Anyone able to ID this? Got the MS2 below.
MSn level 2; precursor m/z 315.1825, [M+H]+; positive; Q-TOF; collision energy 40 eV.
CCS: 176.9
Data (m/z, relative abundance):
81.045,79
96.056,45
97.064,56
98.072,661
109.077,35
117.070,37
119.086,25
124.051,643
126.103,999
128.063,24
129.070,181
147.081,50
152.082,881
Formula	C17H22N4O2
Smiles	CCn1ncc(C)c1NC(=O)NC1c2ccccc2CCC1O
Name	rac-3-(1-ethyl-4-methyl-1H-pyrazol-5-yl)-1-[(1R,2S)-2-hydroxy-1,2,3,4-tetrahydronaphthalen-1-yl]urea
